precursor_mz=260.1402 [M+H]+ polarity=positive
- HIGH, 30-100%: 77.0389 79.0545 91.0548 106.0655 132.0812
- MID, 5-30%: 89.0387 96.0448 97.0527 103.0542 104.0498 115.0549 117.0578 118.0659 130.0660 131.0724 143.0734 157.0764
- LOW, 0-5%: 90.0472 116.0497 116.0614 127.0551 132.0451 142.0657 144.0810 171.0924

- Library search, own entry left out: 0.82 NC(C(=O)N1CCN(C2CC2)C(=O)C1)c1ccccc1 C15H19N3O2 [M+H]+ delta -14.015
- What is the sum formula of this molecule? C14H17N3O2
- Annotate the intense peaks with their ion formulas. 106.0655 C7H8N+; 79.0545 C6H7+; 77.0389 C6H5+
- Are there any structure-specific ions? 91.0548 = benzyl/tropylium; 77.0389 = phenyl
- Proposed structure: c1ccc(C(N)C(=O)N(C)Cc2cc(C)on2)cc1
- Name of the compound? 2-amino-N-methyl-N-[(5-methyl-1,2-oxazol-3-yl)methyl]-2-phenylacetamide
- Instrument: Bruker timsTOF Pro 2
- Collision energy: 60 eV
- Collision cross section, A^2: 162.7
